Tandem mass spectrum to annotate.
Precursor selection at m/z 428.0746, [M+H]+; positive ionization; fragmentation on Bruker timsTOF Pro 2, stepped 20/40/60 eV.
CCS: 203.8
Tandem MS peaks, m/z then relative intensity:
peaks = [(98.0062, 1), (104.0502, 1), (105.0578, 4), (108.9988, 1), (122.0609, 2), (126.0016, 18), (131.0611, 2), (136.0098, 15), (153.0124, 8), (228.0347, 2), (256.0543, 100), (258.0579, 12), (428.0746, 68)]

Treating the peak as [M+H]+ leaves a neutral of 428.0746 - 1.0073 = 427.0673 Da.
Formula: C20H17N3O4S2, +3.0 ppm, RDBE 14 (one of 261 candidates at 10 ppm).
MS2 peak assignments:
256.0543 C13H10N3OS+, loss of C7H8O3S
153.0124 C6H5N2OS+, loss of C14H13NO3S
136.0098 C6H4N2S+, loss of C14H14NO4S
105.0578 C7H7N+, loss of C13H11N2O4S2
Conclusion: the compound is COc1ccc(S(=O)(=O)N(C)c2ccc(Oc3ncnc4ccsc34)cc2)cc1, formula C20H17N3O4S2.
